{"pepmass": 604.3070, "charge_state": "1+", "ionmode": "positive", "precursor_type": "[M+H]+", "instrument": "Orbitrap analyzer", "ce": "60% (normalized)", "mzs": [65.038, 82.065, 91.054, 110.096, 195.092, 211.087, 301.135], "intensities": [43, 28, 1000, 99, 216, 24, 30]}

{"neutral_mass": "603.2998", "formula": "C40H37N5O", "fragments": "195.092 C13H11N2+; 110.096 C7H12N+; 91.054 C7H7+", "diagnostic_ions": "91.054 = benzyl/tropylium", "class": "Organoheterocyclic compounds > Benzimidazoles > Phenylbenzimidazoles", "smiles": "c1ccc(Cn2c(-c3ccc(OCC(C4CCNCC4)n4c(-c5ccccc5)nc5ccccc54)cc3)nc3ccccc32)cc1", "name": "Deltarasin"}
